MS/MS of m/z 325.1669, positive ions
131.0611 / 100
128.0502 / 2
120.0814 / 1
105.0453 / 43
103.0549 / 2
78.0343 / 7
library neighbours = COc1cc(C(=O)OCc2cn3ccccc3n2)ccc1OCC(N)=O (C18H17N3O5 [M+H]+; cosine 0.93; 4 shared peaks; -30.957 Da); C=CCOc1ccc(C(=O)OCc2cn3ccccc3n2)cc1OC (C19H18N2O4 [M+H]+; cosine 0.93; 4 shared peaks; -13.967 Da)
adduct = [M+H]+
candidate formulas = C18H20N4O2 (+3.1 ppm), C14H28O6S (-3.2 ppm), C14H26ClFN2O3 (-6.1 ppm), C11H17FN10O (+7.8 ppm), C12H25ClN4O4 (+9.8 ppm); 33 CHNOPSFCl formulas within 10 ppm
formula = C18H20N4O2
precursor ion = C18H21N4O2+
rdbe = 11
smiles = n1c(CNC(=O)NCC(OC)c2ccccc2)cn2ccccc12
instrument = Bruker timsTOF Pro 2
collision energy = 60 eV
ccs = 179.6
